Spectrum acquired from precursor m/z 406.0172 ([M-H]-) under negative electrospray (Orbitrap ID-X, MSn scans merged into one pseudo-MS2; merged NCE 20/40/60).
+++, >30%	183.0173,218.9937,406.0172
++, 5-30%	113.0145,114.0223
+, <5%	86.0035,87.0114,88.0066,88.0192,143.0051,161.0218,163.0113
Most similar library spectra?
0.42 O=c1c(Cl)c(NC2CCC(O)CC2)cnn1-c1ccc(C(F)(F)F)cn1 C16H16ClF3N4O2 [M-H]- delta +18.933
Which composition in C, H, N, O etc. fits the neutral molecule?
C16H8ClF6N3O
Detected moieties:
amide; benzene ring; imidazole; trifluoromethyl; aryl chloride
Structure, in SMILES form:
c1(NC(=O)c2cc(Cl)cc3[nH]c(C(F)(F)F)nc23)ccc(C(F)(F)F)cc1
